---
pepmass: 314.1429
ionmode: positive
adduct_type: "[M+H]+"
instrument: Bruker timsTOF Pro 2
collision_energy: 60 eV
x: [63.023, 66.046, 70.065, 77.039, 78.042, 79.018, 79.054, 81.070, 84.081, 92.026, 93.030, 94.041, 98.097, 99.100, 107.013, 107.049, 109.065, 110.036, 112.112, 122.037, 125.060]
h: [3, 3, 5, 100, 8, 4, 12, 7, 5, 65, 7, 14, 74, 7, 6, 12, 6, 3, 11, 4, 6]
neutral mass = 313.1348
precursor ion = C15H24NO4S+
fragments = 107.049 C7H7O+; 98.097 C6H12N+; 94.041 C6H6O+; 92.026 C6H4O+; 77.039 C6H5+
diagnostic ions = 84.081 = tetrahydropyridinium (piperidine type), 77.039 = phenyl
formula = C15H23NO4S
rdbe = 5
groups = methoxy; sulfonamide; benzene ring; piperidine
smiles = C1CC(C)N(S(=O)(=O)c2cc(OC)ccc2OC)C(C)C1
name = 1-(2,5-dimethoxybenzenesulfonyl)-2,6-dimethylpiperidine
